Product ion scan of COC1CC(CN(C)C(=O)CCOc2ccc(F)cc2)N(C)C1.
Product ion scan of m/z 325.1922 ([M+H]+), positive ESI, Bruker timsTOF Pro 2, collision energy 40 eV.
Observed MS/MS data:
{"data": [[68.050, 0.04, "C4H6N+"], [70.065, 0.03, "C4H8N+"], [79.054, 0.03, "C6H7+"], [80.050, 0.04, "C5H6N+"], [81.058, 0.07, "C5H7N+"], [82.065, 0.06, "C5H8N+"], [94.066, 0.17, "C6H8N+"], [96.082, 0.68, "C6H10N+"], [114.092, 0.05, "C6H12NO+"], [125.040, 0.07, "C7H6FO+"], [128.108, 1.00, "C7H14NO+"], [213.160, 0.04, "C11H21N2O2+"]]}
